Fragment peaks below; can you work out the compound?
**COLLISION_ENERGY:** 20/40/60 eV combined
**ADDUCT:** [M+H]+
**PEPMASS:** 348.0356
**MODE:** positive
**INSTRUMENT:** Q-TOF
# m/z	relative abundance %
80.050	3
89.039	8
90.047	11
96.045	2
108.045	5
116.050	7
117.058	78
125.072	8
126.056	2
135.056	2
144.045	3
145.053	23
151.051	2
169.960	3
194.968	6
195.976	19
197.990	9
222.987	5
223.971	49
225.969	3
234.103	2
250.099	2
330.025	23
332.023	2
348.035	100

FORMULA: C15H14BrN3O2
SMILES: Cc1ccc(O)c(NC(=O)c2cc(Br)cnc2C2CC2)n1
